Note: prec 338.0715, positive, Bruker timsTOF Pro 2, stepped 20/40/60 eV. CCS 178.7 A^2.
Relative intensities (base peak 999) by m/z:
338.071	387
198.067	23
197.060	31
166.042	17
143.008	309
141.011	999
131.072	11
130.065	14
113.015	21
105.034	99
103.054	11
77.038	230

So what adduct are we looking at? [M+H]+. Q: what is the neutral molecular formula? C17H17Cl2NO2. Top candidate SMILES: Oc1cccc(CN2CCOC(c3ccc(Cl)cc3)C2)c1Cl.
